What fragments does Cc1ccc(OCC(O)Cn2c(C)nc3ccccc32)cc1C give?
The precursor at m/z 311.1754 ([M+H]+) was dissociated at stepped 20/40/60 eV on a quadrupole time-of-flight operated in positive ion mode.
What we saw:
strong (>30%): 311.178
medium (5-30%): 131.061 132.069 133.078 145.077 146.084 173.108
weak (<5%): 175.088
CCS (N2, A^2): 178.6
